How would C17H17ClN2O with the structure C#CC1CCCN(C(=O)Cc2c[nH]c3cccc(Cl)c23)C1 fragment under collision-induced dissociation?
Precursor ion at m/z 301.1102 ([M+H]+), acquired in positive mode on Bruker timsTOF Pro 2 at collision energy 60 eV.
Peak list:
(70.065 : 5) "C4H8N+"
(75.023 : 2) "C6H3+"
(77.038 : 17) "C6H5+"
(79.055 : 5) "C6H7+"
(80.049 : 6) "C5H6N+"
(91.054 : 9) "C7H7+"
(93.057 : 5) "C6H7N+"
(101.039 : 17) "C8H5+"
(102.047 : 12)
(108.081 : 5) "C7H10N+"
(128.050 : 41) "C9H6N+"
(129.057 : 29) "C9H7N+"
(137.016 : 4)
(162.011 : 2) "C9H5ClN+"
(164.027 : 100) "C9H7ClN+"
Ion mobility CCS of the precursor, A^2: 166.0
